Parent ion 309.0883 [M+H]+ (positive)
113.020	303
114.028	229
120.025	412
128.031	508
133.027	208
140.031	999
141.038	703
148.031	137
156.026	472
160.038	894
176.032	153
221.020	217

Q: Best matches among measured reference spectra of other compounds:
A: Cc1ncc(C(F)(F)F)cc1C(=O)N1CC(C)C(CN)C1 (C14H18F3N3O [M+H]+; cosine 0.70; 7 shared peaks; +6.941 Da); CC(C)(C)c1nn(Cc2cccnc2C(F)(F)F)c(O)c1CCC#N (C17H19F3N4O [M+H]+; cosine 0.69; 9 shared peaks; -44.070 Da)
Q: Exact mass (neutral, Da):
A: 308.0806
Q: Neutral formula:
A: C12H15F3N2O2S
Q: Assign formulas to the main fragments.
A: 221.020 C7H7F2N2O2S+, 160.038 C7H5F3N+
Q: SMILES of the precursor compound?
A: NS(=O)(=O)c1ccc(NC2CCCC2)c(C(F)(F)F)c1
Q: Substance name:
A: 4-(cyclopentylamino)-3-(trifluoromethyl)benzene-1-sulfonamide
Q: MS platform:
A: Bruker timsTOF Pro 2
Q: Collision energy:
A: 60 eV
Q: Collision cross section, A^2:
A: 166.7
